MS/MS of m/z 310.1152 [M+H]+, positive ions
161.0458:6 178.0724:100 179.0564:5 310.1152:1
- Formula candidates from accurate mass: C18H13F2N3 (+0.5 ppm), C12H15N5O5 (+2.0 ppm), C15H14F3N3O (-3.1 ppm), C11H20ClN3O5 (-4.0 ppm), C15H20ClN3S (+4.1 ppm); 20 CHNOPSFCl formulas within 5 ppm
- Which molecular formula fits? C12H15N5O5
- Can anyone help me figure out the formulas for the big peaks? 178.0724 C7H8N5O+, 161.0458 C7H5N4O+
- Chemical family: Nucleosides, nucleotides, and analogues > Pyrrolopyrimidine nucleosides and nucleotides
- Candidate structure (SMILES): NC(=O)c1cn(C2OC(CO)C(O)C2O)c2ncnc(N)c12
- Substance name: sangivamycin
- Instrument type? Orbitrap ID-X
- Collision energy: 30% (normalized)
